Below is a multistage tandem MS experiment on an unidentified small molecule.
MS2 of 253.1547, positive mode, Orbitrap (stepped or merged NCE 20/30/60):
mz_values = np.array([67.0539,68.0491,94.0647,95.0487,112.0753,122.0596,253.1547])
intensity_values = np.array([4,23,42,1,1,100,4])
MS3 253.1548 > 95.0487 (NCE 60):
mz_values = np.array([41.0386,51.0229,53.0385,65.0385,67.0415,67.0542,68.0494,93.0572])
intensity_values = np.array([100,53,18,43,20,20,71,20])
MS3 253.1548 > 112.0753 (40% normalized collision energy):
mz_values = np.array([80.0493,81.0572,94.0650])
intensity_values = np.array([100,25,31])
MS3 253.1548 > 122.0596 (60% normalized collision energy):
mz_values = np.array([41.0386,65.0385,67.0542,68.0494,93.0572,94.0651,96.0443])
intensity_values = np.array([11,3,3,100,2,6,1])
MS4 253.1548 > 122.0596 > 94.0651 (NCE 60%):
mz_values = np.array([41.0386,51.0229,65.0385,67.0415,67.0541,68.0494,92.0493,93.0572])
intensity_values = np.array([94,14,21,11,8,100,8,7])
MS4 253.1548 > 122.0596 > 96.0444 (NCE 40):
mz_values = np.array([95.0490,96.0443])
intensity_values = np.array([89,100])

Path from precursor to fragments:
C13H21N2O3+ -(C7H14N2O2)-> C6H7O+
C13H21N2O3+ -(C7H11NO2)-> C6H10NO+
C13H21N2O3+ -(C6H13NO2)-> C7H8NO+ -(CO)-> C6H8N+
C13H21N2O3+ -(C6H13NO2)-> C7H8NO+ -(C2H2)-> C5H6NO+
Precursor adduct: [M+H]+. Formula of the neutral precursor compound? C13H20N2O3. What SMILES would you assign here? C1(O)CCN(Cc2cnc(C3CC3)o2)CC1CO.
